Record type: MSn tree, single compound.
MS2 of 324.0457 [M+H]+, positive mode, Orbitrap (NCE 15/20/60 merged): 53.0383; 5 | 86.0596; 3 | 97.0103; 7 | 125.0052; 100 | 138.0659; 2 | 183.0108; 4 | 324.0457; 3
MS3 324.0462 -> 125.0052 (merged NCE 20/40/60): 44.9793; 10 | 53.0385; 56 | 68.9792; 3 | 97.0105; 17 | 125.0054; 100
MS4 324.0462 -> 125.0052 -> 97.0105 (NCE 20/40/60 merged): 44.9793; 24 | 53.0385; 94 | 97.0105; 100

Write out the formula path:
C15H15ClNO3S+ -(C9H10ClNO2)-> C6H5OS+ -(CO)-> C5H5S+
Proposed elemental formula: C15H14ClNO3S
Candidate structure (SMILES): Cc1ccsc1C(=O)OCC(=O)NCc1cccc(Cl)c1
